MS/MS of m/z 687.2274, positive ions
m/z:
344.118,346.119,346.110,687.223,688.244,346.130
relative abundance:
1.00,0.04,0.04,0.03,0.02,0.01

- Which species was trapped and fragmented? [2M+H]+
- Elemental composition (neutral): C16H17N5O2S
- MS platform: Bruker timsTOF Pro 2
- Collision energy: 20 eV
- CCS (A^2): 235.3
